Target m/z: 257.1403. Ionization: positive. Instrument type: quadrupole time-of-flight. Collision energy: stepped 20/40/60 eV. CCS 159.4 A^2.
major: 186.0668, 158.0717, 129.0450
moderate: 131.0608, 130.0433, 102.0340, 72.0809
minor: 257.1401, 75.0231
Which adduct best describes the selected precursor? [M+H]+
Monoisotopic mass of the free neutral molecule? 256.1324
Proposed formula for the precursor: C14H17N4O+
m/z 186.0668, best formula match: C10H8N3O+
So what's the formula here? C14H16N4O
Rings/DBs: 9
Write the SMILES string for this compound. O=C(CNc1cnc2ccccc2n1)N1CCCC1
